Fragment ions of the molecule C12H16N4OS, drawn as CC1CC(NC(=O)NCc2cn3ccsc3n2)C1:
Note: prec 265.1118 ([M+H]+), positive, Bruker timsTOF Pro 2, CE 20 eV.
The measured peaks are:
less abundant [5 to 30%] | 180.0232
abundant [over 30%] | 154.0439 137.0177
CCS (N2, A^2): 164.2
